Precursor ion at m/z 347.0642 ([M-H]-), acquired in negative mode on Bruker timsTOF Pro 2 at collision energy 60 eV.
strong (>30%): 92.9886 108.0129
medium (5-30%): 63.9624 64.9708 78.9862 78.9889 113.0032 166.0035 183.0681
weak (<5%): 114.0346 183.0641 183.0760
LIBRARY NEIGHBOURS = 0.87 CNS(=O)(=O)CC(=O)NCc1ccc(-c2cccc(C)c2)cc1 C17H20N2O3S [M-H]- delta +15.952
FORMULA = C14H18ClFN2O3S
FRAGMENTS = 113.0032 C8HO-; 108.0129 C2H6NO2S-; 92.9886 CH3NO2S-; 78.9862 CH3O2S-; 64.9708 HO2S-; 63.9624 O2S-
SMILES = CNS(=O)(=O)CC1CCCN1C(=O)Cc1c(F)cccc1Cl
NAME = 1-{1-[2-(2-chloro-6-fluorophenyl)acetyl]pyrrolidin-2-yl}-N-methylmethanesulfonamide
